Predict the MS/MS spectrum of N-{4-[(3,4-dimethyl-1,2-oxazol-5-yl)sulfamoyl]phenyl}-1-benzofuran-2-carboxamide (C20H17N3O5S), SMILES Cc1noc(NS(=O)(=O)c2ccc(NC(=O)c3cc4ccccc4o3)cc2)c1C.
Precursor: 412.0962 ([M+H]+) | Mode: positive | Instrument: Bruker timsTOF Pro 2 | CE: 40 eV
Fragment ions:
86.0606|2; 93.0338|3; 112.0636|4; 113.0715|6; 145.0290|60; 180.0815|5; 208.0762|5; 236.0711|100; 252.0663|3; 300.0330|2
